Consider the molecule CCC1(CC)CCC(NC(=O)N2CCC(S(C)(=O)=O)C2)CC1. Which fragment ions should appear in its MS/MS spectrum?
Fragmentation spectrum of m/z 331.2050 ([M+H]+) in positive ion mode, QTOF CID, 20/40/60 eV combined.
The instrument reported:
data = [(70.067, 0.03, "C4H8N+"), (121.033, 0.03, "C4H9O2S+"), (150.059, 1.00, "C5H12NO2S+"), (176.038, 0.06, "C6H10NO3S+"), (193.065, 0.06), (331.206, 0.26, "C16H31N2O3S+")]
Ion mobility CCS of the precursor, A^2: 183.6
